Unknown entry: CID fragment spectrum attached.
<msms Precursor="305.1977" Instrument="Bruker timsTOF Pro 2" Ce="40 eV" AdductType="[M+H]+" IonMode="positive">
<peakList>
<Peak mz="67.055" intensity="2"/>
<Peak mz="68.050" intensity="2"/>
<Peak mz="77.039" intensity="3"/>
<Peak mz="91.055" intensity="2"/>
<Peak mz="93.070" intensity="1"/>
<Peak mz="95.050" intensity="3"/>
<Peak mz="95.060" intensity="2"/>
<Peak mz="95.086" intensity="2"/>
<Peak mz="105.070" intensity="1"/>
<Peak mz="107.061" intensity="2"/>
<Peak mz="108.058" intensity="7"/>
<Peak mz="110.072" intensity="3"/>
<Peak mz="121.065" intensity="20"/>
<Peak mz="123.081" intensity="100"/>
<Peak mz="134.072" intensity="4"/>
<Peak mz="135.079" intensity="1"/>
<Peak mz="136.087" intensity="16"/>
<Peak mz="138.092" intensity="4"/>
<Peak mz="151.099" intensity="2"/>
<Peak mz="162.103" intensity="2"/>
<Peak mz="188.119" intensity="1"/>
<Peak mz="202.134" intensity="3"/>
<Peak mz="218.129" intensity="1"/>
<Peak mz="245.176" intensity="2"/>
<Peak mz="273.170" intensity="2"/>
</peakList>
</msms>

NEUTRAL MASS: 304.1899
PRECURSOR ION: C16H25N4O2+
FRAGMENTS: 138.092 C8H12NO+, 136.087 C7H10N3+, 134.072 C7H8N3+, 123.081 C8H11O+, 121.065 C8H9O+, 108.058 C5H6N3+
FORMULA: C16H24N4O2
RDBE: 7
GROUPS: methoxy, secondary amine, furan
SMILES: CCc1ccc(C(C)NC2CCc3nc(COC)nn3C2)o1
NAME: N-[1-(5-ethylfuran-2-yl)ethyl]-2-(methoxymethyl)-5H,6H,7H,8H-[1,2,4]triazolo[1,5-a]pyridin-6-amine
